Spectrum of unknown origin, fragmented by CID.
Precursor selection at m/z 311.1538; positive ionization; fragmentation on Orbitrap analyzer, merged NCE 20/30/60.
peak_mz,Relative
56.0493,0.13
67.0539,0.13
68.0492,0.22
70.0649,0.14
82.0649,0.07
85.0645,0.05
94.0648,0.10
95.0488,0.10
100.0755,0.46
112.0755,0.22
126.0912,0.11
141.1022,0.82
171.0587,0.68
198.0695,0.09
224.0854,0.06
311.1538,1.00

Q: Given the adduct [M+H]+, what is the neutral mass? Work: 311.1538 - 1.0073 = 310.1465 Da.
5 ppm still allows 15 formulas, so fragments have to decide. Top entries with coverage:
C14H22N4O2S +0.6 ppm, 100%
C13H24ClFN2O3 +1.9 ppm, 94%
C11H23FN4O3S -3.1 ppm, 95%
C12H27N2O3PS -4.8 ppm, 95%
Best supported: C14H22N4O2S, mass error +0.6 ppm, RDBE 6.
Fragments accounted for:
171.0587 C7H11N2OS+, loss of C7H12N2O
141.1022 C7H13N2O+, loss of C7H10N2OS
112.0755 C6H10NO+, loss of C8H13N3OS
100.0755 C5H10NO+, loss of C9H13N3OS; methylene-morpholinium
68.0492 C4H6N+, loss of C10H17N3O2S
Substructure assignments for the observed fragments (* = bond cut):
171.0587 *c1nc(C2CCOCC2)ns1
141.1022 *N1CC(N2CCOCC2)C1
100.0755 *C(*)N1CCOCC1
Match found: C14H22N4O2S / C1CC(c2nsc(N3CC(N4CCOCC4)C3)n2)CCO1
